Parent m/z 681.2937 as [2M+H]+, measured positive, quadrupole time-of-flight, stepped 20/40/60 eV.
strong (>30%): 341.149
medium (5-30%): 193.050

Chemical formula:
C19H20N2O4
Annotate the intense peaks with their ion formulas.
341.149 C19H21N2O4+
